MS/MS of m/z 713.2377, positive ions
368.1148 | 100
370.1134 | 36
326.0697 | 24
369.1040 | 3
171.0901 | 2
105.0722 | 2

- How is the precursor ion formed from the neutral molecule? [2M+Na]+
- Which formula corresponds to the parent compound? C18H20ClN3O2
- Structure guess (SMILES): O=C(c1cnc(OC(C)C)c(Cl)c1)N1CCCC1c1ccccn1
- What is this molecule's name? 3-chloro-2-(propan-2-yloxy)-5-[2-(pyridin-2-yl)pyrrolidine-1-carbonyl]pyridine
- Which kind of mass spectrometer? Bruker timsTOF Pro 2
- Which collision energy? 60 eV
- CCS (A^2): 271.4
